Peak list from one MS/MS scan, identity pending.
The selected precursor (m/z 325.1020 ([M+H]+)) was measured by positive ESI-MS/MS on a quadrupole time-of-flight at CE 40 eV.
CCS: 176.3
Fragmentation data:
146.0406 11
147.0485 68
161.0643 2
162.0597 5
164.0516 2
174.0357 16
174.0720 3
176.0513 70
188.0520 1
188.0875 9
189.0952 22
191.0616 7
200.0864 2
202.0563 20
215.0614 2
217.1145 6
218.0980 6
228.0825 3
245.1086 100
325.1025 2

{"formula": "C15H17FN2O3S", "smiles": "CC(C)(CNC(=O)c1cnc2ccc(F)cc2c1)S(C)(=O)=O"}
